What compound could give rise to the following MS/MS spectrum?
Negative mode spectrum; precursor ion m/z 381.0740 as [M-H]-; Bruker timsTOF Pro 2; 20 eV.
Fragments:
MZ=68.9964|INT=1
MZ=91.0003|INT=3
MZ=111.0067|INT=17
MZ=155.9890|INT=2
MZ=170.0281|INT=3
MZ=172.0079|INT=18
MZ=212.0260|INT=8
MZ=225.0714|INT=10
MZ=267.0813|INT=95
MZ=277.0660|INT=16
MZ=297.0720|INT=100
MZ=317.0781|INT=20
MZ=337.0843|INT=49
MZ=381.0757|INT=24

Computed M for [M-H]-: 381.0740 + 1.0073 = 382.0813
Considering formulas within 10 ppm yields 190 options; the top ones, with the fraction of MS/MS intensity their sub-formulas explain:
C14H17F3N2O5S +0.7 ppm, 100%
C15H21F2O5PS -0.7 ppm, 100%
C11H12FN10O3P -0.7 ppm, 100%
C12H19F5N2O2S2 +1.2 ppm, 100%
C13H15F4N4O3P -1.3 ppm, 100%
On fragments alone C14H17F3N2O5S and C15H21F2O5PS are a draw. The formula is C14H17F3N2O5S (+0.7 ppm, RDBE 6).
Subformula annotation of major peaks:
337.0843 C13H16F3N2O3S-, loss of carbon dioxide (CO2)
317.0781 C13H15F2N2O3S-, loss of CHFO2
297.0720 C13H14FN2O3S-, loss of CH2F2O2
267.0813 C12H15N2O3S-, loss of C2HF3O2
212.0260 C8H8N2O3S-, loss of C6H8F3O2
172.0079 C6H6NO3S-, loss of C8H10F3NO2
111.0067 C3H2F3O-, loss of C11H14N2O4S
Suggested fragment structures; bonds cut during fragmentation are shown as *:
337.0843 *c1cc(S(N)(=O)=O)ccc1N1CC(C(F)(F)F)OC(C)(C)C1
267.0813 *c1cc(S(N)(=O)=O)ccc1N1CC(*)OC(C)(C)C1
111.0067 *CC(O*)C(F)(F)F
The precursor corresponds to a C14H17F3N2O5S species with structure CC1(C)CN(c2ccc(S(N)(=O)=O)cc2C(=O)O)CC(C(F)(F)F)O1.
